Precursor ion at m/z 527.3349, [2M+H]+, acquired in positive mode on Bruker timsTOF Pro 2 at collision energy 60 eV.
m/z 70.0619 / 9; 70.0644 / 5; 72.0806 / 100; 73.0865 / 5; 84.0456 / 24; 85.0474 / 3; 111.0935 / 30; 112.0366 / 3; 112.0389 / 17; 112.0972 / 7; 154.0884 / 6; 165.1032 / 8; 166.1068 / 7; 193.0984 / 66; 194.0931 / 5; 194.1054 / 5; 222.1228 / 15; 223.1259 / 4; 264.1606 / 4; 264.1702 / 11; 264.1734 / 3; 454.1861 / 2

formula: C14H21N3O2
precursor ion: C28H43N6O4+
diagnostic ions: 70.0644 = pyrrolinium (proline/pyrrolidine immonium)
groups: amide, lactam, nitrile
smiles: CC(C)N1CC(C(=O)N(CCC#N)C2CC2)CC1=O
